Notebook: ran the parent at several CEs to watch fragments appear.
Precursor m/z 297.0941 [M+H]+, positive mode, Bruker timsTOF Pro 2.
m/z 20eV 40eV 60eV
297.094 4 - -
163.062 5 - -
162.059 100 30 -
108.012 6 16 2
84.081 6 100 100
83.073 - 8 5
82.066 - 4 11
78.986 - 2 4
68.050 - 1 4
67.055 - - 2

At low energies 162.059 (C6H12NO2S+) dominates the spectrum; 84.081 (C5H10N+) does so at high energies.
Determine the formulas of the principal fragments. 162.059 C6H12NO2S+; 108.012 C2H6NO2S+; 84.081 C5H10N+; 82.066 C5H8N+
Molecular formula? C10H20N2O4S2
Report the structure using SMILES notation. CC1(S(=O)(=O)NC2CCCN(S(C)(=O)=O)C2)CC1
Exam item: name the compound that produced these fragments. N-(1-methanesulfonylpiperidin-3-yl)-1-methylcyclopropane-1-sulfonamide
